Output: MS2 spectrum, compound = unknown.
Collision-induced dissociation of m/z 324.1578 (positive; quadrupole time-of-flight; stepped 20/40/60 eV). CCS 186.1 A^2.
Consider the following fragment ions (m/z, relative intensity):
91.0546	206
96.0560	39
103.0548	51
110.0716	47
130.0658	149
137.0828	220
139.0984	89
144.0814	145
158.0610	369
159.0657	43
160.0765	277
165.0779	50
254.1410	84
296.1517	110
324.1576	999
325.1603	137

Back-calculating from [M+H]+, 324.1578 - 1.0073 yields a neutral mass of 323.1505 Da.
Formula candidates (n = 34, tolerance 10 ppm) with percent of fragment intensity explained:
C13H18FN7O2 -0.2 ppm, 87%
C14H22N5O2P -1.8 ppm, 81%
C15H22ClN5O -2.4 ppm, 81%
C16H17N7O +3.3 ppm, 91%
C13H21N7OS -7.1 ppm, 81%
The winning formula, C16H17N7O, shows a +3.3 ppm deviation and RDBE 12.
Observed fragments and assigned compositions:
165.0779 C7H9N4O+, loss of C9H9N3
139.0984 C6H11N4+, loss of C10H7N3O
137.0828 C6H9N4+, loss of C10H9N3O
110.0716 C5H8N3+, loss of C11H10N4O
96.0560 C4H6N3+, loss of C12H12N4O
91.0546 C7H7+, loss of C9H11N7O
Matched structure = 4-{3-methyl-5H,6H,7H,8H-[1,2,4]triazolo[4,3-a]pyrazine-7-carbonyl}-1-(3-methylphenyl)-1H-1,2,3-triazole, C16H17N7O, Cc1cccc(-n2cc(C(=O)N3CCn4c(C)nnc4C3)nn2)c1
